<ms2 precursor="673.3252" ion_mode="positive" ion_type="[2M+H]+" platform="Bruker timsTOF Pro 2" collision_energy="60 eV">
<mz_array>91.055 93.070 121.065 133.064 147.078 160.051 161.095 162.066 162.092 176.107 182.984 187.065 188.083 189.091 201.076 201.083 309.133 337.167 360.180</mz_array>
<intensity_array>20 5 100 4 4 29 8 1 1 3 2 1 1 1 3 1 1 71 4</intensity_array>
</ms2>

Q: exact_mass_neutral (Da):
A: 336.1586
Q: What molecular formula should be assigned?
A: C19H20N4O2
Q: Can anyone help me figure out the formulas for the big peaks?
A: 337.167 C19H21N4O2+; 161.095 C11H13O+; 160.051 C8H6N3O+; 121.065 C8H9O+; 91.055 C7H7+
Q: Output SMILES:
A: COc1ccccc1CN(C(=O)c1cnc2c(c1)ncn2C)C1CC1
